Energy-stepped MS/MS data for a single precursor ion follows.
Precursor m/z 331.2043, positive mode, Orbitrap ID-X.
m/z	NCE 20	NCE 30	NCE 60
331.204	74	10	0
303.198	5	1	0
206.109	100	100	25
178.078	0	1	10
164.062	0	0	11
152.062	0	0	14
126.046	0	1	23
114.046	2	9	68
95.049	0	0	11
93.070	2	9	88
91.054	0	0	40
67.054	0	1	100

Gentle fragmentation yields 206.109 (C11H13FN3+) as the main ion, while stronger fragmentation makes 67.054 (C5H7+) the main ion.
Adduct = [M+H]+
Fragments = 206.109 C11H13FN3+, 178.078 C9H9FN3+, 164.062 C8H7FN3+, 152.062 C7H7FN3+, 126.046 C5H5FN3+, 114.046 C4H5FN3+, 93.070 C7H9+, 91.054 C7H7+
Formula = C17H23FN6
Smiles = CC(C)(C)c1cn(C2CC3CCC(C2)N3c2ncncc2F)nn1
